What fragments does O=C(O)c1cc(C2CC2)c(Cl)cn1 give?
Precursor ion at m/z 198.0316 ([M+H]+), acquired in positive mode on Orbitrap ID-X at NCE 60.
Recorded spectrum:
strong (>30%): 89.0382 116.0492 117.0570 123.9946 170.0367
medium (5-30%): 72.9836 90.0461 96.9836 112.0071 125.0150
weak (<5%): 48.9837 98.9993
